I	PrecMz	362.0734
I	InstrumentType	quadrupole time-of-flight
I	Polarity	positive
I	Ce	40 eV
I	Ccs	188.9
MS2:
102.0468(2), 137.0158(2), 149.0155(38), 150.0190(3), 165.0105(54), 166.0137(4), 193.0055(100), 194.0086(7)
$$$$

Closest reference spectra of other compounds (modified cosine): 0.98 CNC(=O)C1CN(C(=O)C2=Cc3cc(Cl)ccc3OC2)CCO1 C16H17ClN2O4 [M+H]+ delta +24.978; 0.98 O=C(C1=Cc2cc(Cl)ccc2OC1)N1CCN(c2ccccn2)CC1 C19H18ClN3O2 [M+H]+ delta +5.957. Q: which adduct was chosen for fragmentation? [M+H]+. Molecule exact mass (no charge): 361.0652. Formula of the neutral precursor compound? C17H16ClN3O2S. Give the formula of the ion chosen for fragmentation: C17H17ClN3O2S+. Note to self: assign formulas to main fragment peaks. 193.0055 C10H6ClO2+; 165.0105 C9H6ClO+; 149.0155 C9H6Cl+. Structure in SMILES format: O=C(C1=Cc2cc(Cl)ccc2OC1)N1CCN(c2nccs2)CC1.
